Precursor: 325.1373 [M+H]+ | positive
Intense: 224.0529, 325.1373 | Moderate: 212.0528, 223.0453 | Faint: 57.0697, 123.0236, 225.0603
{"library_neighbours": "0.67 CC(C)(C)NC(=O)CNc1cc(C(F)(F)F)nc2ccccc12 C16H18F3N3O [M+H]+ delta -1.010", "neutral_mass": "324.1296", "formula": "C19H20N2OS", "groups": "amide; benzene ring; thiazole", "smiles": "CCCCC(=O)NCc1ccc(-c2nc3ccccc3s2)cc1", "instrument": "Orbitrap ID-X", "collision_energy": "NCE 20/30/60 merged"}
